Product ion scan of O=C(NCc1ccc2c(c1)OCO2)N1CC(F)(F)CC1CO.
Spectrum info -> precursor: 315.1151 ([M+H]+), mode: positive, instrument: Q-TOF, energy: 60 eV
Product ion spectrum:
       mz         I Annotation
=============================
  74.0401        23   C3H5FN+
  77.0386       502     C6H5+
  79.0543       136     C6H7+
  80.0496        68
 100.0559        98   C5H7FN+
 105.0339       234    C7H5O+
 120.0621       107  C5H8F2N+
 135.0445       999   C8H7O2+
